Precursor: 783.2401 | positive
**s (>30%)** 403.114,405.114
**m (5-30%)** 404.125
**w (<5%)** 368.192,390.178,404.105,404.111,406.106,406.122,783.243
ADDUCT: [2M+Na]+
FORMULA: C17H21ClN4O4
FRAGMENTS: 403.114 C17H21ClN4NaO4+
INSTRUMENT: Bruker timsTOF Pro 2
COLLISION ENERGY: 20 eV
CCS: 261.0
